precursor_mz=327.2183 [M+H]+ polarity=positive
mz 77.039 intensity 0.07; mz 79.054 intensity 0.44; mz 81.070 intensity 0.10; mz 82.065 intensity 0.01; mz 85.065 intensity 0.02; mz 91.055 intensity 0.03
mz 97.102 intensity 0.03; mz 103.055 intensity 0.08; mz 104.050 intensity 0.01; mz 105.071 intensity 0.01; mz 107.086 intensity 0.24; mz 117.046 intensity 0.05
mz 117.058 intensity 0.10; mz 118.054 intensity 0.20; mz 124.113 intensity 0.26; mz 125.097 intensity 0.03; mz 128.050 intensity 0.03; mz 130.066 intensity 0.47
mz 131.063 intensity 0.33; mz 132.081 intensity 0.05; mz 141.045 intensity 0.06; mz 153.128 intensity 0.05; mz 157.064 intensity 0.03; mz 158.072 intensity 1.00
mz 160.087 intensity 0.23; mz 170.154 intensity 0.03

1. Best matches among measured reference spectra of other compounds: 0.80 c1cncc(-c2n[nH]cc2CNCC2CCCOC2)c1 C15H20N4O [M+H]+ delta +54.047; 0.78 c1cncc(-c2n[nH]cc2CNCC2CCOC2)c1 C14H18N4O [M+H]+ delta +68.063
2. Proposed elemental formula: C19H26N4O
3. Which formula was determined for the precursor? C19H27N4O+
4. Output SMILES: CCOC1CC(NCc2c[nH]nc2-c2cccnc2)C12CCCC2
5. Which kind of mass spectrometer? Bruker timsTOF Pro 2
6. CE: 40 eV
7. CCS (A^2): 176.8
